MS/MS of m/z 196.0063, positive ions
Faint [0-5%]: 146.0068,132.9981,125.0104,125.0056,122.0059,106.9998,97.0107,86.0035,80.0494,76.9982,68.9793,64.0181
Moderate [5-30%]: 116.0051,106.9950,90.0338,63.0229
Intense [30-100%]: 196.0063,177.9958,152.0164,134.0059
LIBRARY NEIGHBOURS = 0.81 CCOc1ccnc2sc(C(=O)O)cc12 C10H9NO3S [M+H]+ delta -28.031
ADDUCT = [M+H]+
NEUTRAL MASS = 194.9990
CANDIDATE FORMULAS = C8H5NO3S (0.0 ppm), C6H7F2NS2 (+1.2 ppm), C8H3ClFN3 (-4.8 ppm)
FORMULA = C8H5NO3S
PRECURSOR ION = C8H6NO3S+
FRAGMENTS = 177.9958 C8H4NO2S+; 152.0164 C7H6NOS+; 134.0059 C7H4NS+
SMILES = c12cc[nH]c(=O)c1sc(C(=O)O)c2
INSTRUMENT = Orbitrap ID-X, MSn scans merged into one pseudo-MS2
COLLISION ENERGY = NCE 20/40/45/60 merged
